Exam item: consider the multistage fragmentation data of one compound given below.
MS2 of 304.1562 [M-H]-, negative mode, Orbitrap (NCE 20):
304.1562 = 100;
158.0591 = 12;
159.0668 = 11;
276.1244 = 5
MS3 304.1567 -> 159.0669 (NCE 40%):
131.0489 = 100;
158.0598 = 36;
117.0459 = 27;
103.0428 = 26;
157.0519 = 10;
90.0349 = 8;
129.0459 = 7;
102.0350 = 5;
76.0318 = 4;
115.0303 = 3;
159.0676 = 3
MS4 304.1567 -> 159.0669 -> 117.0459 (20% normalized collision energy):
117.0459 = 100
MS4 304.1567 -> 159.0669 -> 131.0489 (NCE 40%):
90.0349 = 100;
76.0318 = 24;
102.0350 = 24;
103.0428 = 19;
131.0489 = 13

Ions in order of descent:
C18H18N5- -(C10H11N)-> C8H7N4- -(CH2N2)-> C7H5N2-
C18H18N5- -(C10H11N)-> C8H7N4- -(CH2N)-> C7H5N3-
Molecular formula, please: C18H19N5. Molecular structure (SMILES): C1CCC1c1ccc(CNc2cccc(-c3ncn[nH]3)c2)cn1.
